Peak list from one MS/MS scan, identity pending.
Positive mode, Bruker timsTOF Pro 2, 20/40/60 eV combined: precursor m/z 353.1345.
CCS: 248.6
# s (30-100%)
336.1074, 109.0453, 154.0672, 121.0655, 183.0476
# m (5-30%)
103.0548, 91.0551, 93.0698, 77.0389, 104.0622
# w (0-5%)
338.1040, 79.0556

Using [M+NH4]+, the arithmetic 353.1345 - 18.0338 gives 335.1007 Da for M.
Elemental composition C17H18FNO3S (+4.6 ppm, RDBE 9), picked from 70 formulas within 10 ppm.
The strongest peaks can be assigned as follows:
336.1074 C17H19FNO3S+, loss of ammonia from the adduct (H3N)
183.0476 C9H11O2S+, loss of C8H11FN2O
154.0672 C8H9FNO+, loss of C9H13NO2S
109.0453 C7H6F+, loss of C10H16N2O3S; fluorobenzyl
104.0622 C8H8+, loss of C9H14FN2O3S
93.0698 C7H9+, loss of C10H13FN2O3S
77.0389 C6H5+, loss of C11H17FN2O3S; phenyl
Structural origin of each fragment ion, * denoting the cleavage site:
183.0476 *C(C)c1ccc(S(C)(=O)=O)cc1
154.0672 *NC(=O)Cc1cccc(F)c1
109.0453 *Cc1cccc(F)c1
104.0622 *c1ccc(C(*)C)cc1
Identified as CC(NC(=O)Cc1cccc(F)c1)c1ccc(S(C)(=O)=O)cc1 (molecular formula C17H18FNO3S).
Isomers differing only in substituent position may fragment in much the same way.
